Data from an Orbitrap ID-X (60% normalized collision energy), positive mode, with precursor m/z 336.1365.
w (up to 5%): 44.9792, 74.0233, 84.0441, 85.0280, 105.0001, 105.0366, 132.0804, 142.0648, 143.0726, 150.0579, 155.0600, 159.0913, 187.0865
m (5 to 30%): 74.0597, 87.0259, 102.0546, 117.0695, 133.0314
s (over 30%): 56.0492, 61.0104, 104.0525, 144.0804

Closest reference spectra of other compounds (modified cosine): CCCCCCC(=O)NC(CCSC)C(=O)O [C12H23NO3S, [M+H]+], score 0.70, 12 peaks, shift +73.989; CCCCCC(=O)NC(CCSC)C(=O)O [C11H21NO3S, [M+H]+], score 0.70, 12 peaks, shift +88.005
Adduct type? [M+H]+
Which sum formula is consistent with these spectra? C16H21N3O3S
Q: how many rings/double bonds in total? 8
What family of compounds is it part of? Organic acids and derivatives > Carboxylic acids and derivatives
Detected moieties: carboxylic acid; urea; thioether; benzene ring; indole
Candidate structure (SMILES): CSCCC(NC(=O)NCCc1c[nH]c2ccccc12)C(=O)O
